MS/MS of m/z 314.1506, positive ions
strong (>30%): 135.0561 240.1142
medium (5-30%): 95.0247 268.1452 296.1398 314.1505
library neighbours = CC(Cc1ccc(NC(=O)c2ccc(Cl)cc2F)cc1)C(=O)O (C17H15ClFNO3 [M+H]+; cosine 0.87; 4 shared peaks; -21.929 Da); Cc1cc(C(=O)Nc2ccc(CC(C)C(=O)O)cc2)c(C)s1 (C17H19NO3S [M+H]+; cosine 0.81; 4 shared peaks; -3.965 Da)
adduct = [M+H]+
formula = C17H19N3O3
precursor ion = C17H20N3O3+
fragments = 268.1452 C16H18N3O+; 240.1142 C14H14N3O+; 135.0561 C7H7N2O+
smiles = CC(Cc1ccc(NC(=O)c2cnn(C3CC3)c2)cc1)C(=O)O
instrument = Bruker timsTOF Pro 2
collision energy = 20/40/60 eV combined
ccs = 182.2
